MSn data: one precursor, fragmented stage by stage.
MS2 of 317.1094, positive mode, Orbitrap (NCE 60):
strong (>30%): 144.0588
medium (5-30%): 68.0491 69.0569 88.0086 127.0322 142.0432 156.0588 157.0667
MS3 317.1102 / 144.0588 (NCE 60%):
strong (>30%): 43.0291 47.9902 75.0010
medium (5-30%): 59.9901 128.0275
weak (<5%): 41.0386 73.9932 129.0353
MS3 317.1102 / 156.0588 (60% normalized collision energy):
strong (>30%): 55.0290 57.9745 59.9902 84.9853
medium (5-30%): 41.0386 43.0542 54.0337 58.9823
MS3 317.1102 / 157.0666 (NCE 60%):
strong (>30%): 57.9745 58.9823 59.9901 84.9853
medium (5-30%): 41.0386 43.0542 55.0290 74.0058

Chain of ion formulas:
C12H21N4O2S2+, minus C7H11NO2S gives C5H10N3S+
C12H21N4O2S2+, minus C6H11NO2S gives C6H10N3S+
C12H21N4O2S2+, minus C6H10NO2S gives C6H11N3S+
Adduct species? [M+H]+. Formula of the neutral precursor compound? C12H20N4O2S2. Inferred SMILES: CC(C)c1nnc(N2CCN(S(=O)(=O)C3CC3)CC2)s1.
